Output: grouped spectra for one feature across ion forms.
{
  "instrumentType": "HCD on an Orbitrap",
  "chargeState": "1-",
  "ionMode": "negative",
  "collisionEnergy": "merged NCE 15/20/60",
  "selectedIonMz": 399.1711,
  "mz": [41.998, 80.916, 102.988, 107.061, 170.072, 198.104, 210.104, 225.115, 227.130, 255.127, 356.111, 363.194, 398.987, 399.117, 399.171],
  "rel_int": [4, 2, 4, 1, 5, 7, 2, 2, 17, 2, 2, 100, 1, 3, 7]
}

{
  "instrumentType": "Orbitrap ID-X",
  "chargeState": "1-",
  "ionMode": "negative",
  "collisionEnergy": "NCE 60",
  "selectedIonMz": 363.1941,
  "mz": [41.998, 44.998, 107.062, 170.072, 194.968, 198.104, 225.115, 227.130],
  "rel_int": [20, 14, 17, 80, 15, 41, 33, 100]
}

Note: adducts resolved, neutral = 364.2017 from 399.1711 as [M+Cl]-, 364.2014 from 363.1941 as [M-H]-.
Q: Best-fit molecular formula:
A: C20H24N6O
Q: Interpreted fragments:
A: from the [M-H]- precursor, 227.130 C13H15N4-, 225.115 C13H13N4-, 198.104 C12H12N3-, 170.072 C10H8N3-, 41.998 CNO-
Q: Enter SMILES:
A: CC(C)(C(=O)N1CCC(c2nc(-c3ccccc3)n[nH]2)CC1)c1cnc[nH]1
